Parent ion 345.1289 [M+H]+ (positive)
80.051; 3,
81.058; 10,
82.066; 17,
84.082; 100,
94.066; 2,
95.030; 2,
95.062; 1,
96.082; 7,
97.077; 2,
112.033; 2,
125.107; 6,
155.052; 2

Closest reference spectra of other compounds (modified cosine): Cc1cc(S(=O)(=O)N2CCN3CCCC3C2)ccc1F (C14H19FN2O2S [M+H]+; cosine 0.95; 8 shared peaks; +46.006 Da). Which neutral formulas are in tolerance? C14H20N2O8 (-1.0 ppm), C23H17FO2 (+1.1 ppm), C15H21FN2O4S (+3.0 ppm), C11H23F2N4O2PS (-9.1 ppm); 82 CHNOPSFCl formulas within 10 ppm. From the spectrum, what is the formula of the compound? C15H21FN2O4S. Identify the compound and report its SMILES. COc1cc(F)c(S(=O)(=O)N2CCN3CCCC3C2)cc1OC. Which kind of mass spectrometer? Bruker timsTOF Pro 2. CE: 60 eV. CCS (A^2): 178.4.
